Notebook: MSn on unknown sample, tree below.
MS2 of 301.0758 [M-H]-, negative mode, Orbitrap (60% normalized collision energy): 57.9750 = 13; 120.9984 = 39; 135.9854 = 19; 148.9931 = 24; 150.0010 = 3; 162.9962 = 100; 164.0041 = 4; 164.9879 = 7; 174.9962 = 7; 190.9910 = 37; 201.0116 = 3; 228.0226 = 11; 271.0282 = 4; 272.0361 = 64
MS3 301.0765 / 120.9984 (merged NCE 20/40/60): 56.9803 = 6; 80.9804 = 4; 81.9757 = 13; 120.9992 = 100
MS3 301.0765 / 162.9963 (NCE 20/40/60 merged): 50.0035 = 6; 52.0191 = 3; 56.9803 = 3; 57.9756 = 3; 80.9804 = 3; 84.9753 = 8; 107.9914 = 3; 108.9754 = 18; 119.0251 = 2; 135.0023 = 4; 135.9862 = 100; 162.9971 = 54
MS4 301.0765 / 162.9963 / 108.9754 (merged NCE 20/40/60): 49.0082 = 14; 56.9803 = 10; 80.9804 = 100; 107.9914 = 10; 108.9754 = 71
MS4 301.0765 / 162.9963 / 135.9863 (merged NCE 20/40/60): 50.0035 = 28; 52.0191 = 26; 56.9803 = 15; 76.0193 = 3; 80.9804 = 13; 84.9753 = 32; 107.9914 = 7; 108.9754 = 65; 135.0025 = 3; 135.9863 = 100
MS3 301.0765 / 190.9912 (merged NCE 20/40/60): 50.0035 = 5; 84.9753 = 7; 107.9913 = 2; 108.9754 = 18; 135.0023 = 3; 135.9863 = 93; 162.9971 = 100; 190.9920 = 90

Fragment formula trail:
C14H13N4O2S-, minus C8H10N3O2 gives C6H3NS-
C14H13N4O2S-, minus C7H10N2O gives C7H3N2OS-, minus C2H2N2 gives C5HOS-
C14H13N4O2S-, minus C7H10N2O gives C7H3N2OS-, minus CHN gives C6H2NOS-
C14H13N4O2S-, minus C6H10N2 gives C8H3N2O2S-
What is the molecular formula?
C14H14N4O2S
Structure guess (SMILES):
CCOc1ccc2nc(NC(=O)c3ccnn3C)sc2c1
